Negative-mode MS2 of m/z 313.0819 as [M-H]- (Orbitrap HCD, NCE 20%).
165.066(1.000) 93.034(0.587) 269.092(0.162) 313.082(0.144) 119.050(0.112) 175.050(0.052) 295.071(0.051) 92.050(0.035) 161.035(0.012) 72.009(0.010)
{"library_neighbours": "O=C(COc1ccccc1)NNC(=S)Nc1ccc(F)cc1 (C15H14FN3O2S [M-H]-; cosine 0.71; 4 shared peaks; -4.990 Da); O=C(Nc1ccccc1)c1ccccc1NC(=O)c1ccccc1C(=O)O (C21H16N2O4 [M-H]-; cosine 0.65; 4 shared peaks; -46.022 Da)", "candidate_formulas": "C9H16F6N2OS (+1.3 ppm), C7H13F3N8OS (+2.1 ppm), C15H17F2O3P (+2.7 ppm), C16H14N2O5 (-3.5 ppm), C15H20FO2PS (-4.4 ppm); 31 CHNOPSFCl formulas within 5 ppm", "formula": "C16H14N2O5", "fragments": "295.071 C16H11N2O4-, 269.092 C15H13N2O3-, 175.050 C9H7N2O2-, 165.066 C8H9N2O2-, 119.050 C8H7O-, 93.034 C6H5O-, 92.050 C6H6N-", "smiles": "O=C(COc1ccccc1)NNC(=O)c1ccccc1C(=O)O"}
